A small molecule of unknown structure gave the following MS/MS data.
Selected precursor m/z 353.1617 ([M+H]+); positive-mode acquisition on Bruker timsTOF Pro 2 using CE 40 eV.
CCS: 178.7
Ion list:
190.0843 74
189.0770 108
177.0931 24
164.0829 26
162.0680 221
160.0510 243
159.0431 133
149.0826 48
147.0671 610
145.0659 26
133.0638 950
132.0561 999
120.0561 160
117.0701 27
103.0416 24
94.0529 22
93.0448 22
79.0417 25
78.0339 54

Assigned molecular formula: C19H20N4O3. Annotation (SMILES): CC=Cc1ccc(OCC(=O)NCc2nnc3ccccn23)c(OC)c1. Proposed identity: 2-[2-methoxy-4-(prop-1-en-1-yl)phenoxy]-N-({[1,2,4]triazolo[4,3-a]pyridin-3-yl}methyl)acetamide.
